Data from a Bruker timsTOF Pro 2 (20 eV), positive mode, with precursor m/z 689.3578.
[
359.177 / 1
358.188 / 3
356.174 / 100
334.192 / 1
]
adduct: [2M+Na]+
neutral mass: 333.1841
formula: C21H23N3O
